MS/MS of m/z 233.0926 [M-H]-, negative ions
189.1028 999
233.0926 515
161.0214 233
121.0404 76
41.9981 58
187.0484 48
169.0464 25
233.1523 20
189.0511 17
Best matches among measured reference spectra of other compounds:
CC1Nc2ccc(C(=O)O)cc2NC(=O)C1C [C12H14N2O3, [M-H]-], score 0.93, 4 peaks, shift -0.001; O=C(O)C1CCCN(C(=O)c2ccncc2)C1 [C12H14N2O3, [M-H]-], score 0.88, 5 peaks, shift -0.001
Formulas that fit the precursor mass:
C7H15ClN6O (+1.2 ppm), C10H16F2N2S (-1.5 ppm), C6H15N6O2P (+2.0 ppm), C12H14N2O3 (-2.4 ppm), C7H14F4N2O2 (+3.1 ppm)
Elemental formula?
C12H14N2O3
Are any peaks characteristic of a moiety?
41.9981 = cyanate
Functional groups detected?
carboxylic acid, amide, pyridine, piperidine
Compound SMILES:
O=C(O)C1CCCN(C(=O)c2ccccn2)C1
Instrument:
Orbitrap ID-X
Which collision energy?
stepped or merged NCE 20/30/60
